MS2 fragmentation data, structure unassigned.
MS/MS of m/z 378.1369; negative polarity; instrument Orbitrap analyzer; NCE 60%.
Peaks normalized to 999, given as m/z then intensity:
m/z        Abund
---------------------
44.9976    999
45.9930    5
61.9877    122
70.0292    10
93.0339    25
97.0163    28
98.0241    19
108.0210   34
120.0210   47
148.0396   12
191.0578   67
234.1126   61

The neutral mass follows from [M+HCOO]- as 378.1369 - 44.9982 = 333.1387 Da.
Formula: C18H23NO3S, -3.5 ppm, RDBE 8 (one of 25 candidates at 5 ppm).
My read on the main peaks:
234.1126 C13H16NO3-, loss of C6H8O2S
191.0578 C10H9NO3-, loss of C9H15O2S
120.0210 C7H4O2-, loss of C12H20NO3S
So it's CC(C)Oc1ccc(C(=O)NCC(C)(O)Cc2ccsc2)cc1, which fits C18H23NO3S.
